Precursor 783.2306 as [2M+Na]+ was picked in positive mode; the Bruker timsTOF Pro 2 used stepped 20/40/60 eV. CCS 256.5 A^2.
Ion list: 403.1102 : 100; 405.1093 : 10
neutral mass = 380.1206
formula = C18H21FN2O4S
precursor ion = C36H42F2N4NaO8S2+
